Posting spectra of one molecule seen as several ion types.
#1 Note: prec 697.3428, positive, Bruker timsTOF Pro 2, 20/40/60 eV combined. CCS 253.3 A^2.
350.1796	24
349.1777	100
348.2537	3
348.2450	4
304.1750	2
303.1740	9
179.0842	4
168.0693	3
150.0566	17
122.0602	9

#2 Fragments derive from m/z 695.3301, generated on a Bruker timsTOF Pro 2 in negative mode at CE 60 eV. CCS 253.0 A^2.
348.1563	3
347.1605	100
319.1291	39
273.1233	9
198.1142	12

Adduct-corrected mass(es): 348.1678 from 697.3428 as [2M+H]+; 348.1687 from 695.3301 as [2M-H]-.
Which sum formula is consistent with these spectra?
C18H24N2O5
Assign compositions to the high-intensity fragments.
from the [2M+H]+ precursor, 349.1777 C18H25N2O5+; 150.0566 C8H8NO2+; 122.0602 C7H8NO+
Predicted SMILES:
CCOc1cccnc1C(=O)N1CCC(C2CCC(C(=O)O)O2)CC1
